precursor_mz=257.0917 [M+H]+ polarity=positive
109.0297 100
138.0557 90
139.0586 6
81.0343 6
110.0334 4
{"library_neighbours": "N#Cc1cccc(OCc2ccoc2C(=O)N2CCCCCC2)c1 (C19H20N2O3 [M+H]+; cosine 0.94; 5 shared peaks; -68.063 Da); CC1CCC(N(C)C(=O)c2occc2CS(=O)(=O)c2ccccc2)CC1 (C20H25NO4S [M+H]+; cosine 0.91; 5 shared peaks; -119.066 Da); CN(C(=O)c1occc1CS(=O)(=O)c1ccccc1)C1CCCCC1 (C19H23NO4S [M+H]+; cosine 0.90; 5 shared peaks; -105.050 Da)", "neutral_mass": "256.0848", "formula": "C14H12N2O3", "fragments": "138.0557 C7H8NO2+, 109.0297 C6H5O2+, 81.0343 C5H5O+", "smiles": "CNC(=O)c1occc1COc1cccc(C#N)c1", "instrument": "Bruker timsTOF Pro 2", "collision_energy": "stepped 20/40/60 eV", "ccs": "160.7"}
